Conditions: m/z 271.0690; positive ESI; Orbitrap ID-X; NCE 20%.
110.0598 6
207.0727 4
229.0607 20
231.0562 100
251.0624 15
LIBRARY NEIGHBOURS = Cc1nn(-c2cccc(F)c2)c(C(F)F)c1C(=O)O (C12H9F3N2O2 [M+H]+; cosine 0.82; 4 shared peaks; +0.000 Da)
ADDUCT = [M+H]+
NEUTRAL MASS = 270.0616
FORMULA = C12H9F3N2O2
SMILES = O=C(O)c1cn(Cc2ccccn2)cc1C(F)(F)F
